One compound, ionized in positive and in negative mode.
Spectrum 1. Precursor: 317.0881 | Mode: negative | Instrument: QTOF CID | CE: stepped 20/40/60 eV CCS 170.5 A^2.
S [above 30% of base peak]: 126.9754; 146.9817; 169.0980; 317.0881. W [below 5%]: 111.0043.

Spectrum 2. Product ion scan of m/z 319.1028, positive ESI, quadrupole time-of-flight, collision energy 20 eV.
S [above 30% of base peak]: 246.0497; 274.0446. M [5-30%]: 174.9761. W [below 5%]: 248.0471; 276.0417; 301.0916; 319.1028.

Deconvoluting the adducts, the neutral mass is 318.0954 from 317.0881 as [M-H]-, 318.0955 from 319.1028 as [M+H]+.
FORMULA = C14H17ClF2N2O2
FRAGMENTS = from the [M-H]- precursor, 169.0980 C8H13N2O2-; 146.9817 C6H2ClF2-; 126.9754 C6HClF-
SMILES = CCNC(=O)C(C)(C)CNC(=O)c1cc(F)c(Cl)cc1F
NAME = 3-[(4-chloro-2,5-difluorophenyl)formamido]-N-ethyl-2,2-dimethylpropanamide
